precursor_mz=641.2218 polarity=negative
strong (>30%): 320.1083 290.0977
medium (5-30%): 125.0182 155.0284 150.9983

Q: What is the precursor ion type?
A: [2M-H]-
Q: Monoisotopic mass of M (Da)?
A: 321.1147
Q: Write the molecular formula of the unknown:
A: C15H19N3O3S
Q: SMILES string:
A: O=C(NCC1CC2OC1C1CC21)Nc1nc2c(s1)COCC2
Q: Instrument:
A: Bruker timsTOF Pro 2
Q: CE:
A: 20/40/60 eV combined
Q: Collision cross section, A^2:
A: 253.9
